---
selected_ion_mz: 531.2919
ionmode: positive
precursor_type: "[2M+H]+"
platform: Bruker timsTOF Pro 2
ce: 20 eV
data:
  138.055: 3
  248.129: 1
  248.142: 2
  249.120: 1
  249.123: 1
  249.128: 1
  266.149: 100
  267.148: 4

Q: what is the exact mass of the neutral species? 265.1426. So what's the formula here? C13H19N3O3. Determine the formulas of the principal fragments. 266.149 C13H20N3O3+, 138.055 C7H8NO2+. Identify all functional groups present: amide, lactam. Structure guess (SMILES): CCc1nc(C(=O)NC2CCC(=O)NC2C)c(C)o1.
